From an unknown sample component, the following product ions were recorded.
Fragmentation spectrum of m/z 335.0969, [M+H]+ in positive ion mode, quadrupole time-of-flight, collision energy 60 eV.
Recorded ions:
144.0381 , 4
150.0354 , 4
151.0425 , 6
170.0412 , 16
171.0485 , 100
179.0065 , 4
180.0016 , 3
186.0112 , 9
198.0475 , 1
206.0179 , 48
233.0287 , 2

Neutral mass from [M+H]+: 335.0969 - 1.0073 = 334.0896 Da.
Tolerance 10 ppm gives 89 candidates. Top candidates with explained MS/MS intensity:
C15H15FN4O2S -1.1 ppm, 100%
C17H16ClFN2O2 +3.6 ppm, 100%
C10H18N6O3S2 +4.3 ppm, 100%
Tie-break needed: C17H16ClFN2O2 = C10H18N6O3S2 on fragment coverage. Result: C17H16ClFN2O2 (+3.6 ppm, RDBE 10).
Here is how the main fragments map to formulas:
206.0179 C11H6ClFN+, loss of C6H11NO2
171.0485 C11H6FN+, loss of C6H11ClNO2
170.0412 C11H5FN+, loss of C6H12ClNO2
Output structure O=C(NC1CCOCC1)c1ccc(-c2c(F)cccc2Cl)cn1, formula C17H16ClFN2O2.
